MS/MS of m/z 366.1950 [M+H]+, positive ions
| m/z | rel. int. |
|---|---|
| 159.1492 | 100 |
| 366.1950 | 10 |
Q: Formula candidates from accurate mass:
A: C19H28ClN3O2 (+2.0 ppm), C15H21F2N9 (-2.9 ppm), C17H24FN5O3 (+3.8 ppm); 19 CHNOPSFCl formulas within 5 ppm
Q: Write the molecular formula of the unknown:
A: C19H28ClN3O2
Q: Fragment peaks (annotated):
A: 159.1492 C8H19N2O+
Q: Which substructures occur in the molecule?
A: alcohol; tertiary amine; urea; benzene ring; piperazine; aryl chloride
Q: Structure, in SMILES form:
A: CC(C)(O)CN1CCN(C(=O)NC2CC(c3ccc(Cl)cc3)C2)CC1
Q: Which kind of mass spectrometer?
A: Orbitrap ID-X
Q: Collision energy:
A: 15% (normalized)
